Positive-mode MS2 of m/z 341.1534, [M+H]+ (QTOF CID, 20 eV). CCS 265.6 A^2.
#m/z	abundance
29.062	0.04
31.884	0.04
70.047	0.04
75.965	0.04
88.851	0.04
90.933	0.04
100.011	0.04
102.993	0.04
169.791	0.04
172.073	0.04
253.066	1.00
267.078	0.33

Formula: C16H24N2O4S
Precursor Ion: C16H25N2O4S+
Smiles: COCc1ncsc1C(=O)N1CCCCC1C(=O)OC(C)(C)C
